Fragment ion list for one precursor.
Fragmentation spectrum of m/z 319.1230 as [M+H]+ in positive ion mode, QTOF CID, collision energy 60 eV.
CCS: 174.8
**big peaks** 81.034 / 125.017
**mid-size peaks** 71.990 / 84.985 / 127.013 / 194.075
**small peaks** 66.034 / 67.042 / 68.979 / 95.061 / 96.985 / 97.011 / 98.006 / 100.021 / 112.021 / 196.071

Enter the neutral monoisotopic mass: 318.1150. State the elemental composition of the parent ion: C15H19N4O2S+. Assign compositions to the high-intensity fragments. 194.075 C9H12N3S+; 125.017 C5H5N2S+; 95.061 C5H7N2+; 84.985 C2HN2S+; 81.034 C5H5O+; 67.042 C4H5N+. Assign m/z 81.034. C5H5O+. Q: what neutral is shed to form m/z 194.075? C6H7NO2. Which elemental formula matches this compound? C15H18N4O2S. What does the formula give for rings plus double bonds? 9. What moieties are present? amide, pyrrolidine, furan. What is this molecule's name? 1-(5-cyclopropyl-1,3,4-thiadiazol-2-yl)-N-[(furan-2-yl)methyl]pyrrolidine-2-carboxamide. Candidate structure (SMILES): O=C(NCc1ccco1)C1CCCN1c1nnc(C2CC2)s1.
